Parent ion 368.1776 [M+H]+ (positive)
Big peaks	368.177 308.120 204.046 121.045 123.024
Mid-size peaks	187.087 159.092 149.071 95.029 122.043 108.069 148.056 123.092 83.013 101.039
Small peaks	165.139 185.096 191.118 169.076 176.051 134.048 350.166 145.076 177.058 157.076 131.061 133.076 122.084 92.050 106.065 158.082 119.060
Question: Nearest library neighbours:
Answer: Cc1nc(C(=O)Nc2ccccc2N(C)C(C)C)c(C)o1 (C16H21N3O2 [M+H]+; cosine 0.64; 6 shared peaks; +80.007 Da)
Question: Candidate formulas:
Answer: C15H27ClF5NO (+0.5 ppm), C21H22FN3O2 (+2.0 ppm), C19H27FNO3P (-2.5 ppm), C14H19F2N9O (+6.2 ppm); 59 CHNOPSFCl formulas within 10 ppm
Question: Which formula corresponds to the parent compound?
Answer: C21H22FN3O2
Question: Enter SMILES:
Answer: CC(C)N(C)c1ccccc1NC(=O)Cc1coc(-c2ccc(F)cc2)n1
Question: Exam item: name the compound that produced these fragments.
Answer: 2-[2-(4-fluorophenyl)-1,3-oxazol-4-yl]-N-{2-[methyl(propan-2-yl)amino]phenyl}acetamide
Question: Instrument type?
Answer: Bruker timsTOF Pro 2
Question: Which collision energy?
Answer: 20/40/60 eV combined
Question: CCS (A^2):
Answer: 188.7
